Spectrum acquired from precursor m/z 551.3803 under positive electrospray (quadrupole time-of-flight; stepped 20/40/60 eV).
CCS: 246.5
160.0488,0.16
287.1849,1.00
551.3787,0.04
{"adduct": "[2M+Na]+", "formula": "C14H24N4O", "smiles": "Cc1cc(NC(=O)N2CCCCC2C(C)C)nn1C"}
